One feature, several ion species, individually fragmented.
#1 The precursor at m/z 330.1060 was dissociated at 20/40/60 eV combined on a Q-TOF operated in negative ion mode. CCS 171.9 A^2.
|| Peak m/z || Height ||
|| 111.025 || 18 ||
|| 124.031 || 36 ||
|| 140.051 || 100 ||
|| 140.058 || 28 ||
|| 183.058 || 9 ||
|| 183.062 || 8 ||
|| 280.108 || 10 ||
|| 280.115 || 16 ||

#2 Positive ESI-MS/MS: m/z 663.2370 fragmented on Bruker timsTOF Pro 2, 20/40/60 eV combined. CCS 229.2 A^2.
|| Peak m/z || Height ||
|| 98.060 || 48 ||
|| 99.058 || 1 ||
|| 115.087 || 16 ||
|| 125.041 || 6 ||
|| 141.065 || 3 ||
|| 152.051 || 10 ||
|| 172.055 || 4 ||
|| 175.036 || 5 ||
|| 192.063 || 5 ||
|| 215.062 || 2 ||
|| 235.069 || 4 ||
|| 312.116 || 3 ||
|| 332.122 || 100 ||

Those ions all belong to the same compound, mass 331.1133 from 330.1060 as [M-H]-, 331.1149 from 663.2370 as [2M+H]+.
Formula	C14H16F3N3O3
Fragments	from the [2M+H]+ precursor, 332.122 C14H17F3N3O3+, 192.063 C8H9F3NO+, 152.051 C8H7FNO+, 115.087 C5H11N2O+, 98.060 C5H8NO+
Smiles	CN1CC(NC(=O)NCc2cc(F)ccc2OC(F)F)CC1=O
